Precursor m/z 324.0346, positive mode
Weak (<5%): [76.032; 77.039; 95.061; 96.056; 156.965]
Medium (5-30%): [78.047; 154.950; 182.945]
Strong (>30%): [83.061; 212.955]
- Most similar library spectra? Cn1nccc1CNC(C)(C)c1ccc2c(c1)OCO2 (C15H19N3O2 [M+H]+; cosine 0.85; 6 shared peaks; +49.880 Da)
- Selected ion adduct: [M+H]+
- State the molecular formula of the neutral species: C13H14BrN3O2
- Which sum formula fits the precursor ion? C13H15BrN3O2+
- Do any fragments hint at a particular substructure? 77.039 = phenyl
- Inferred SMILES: Cn1cncc1CNCc1cc(Br)c2c(c1)OCO2
- Identify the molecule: [(7-bromo-1,3-dioxaindan-5-yl)methyl][(1-methyl-1H-imidazol-5-yl)methyl]amine
- MS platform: Bruker timsTOF Pro 2
- Collision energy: 60 eV
- Collision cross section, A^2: 158.8
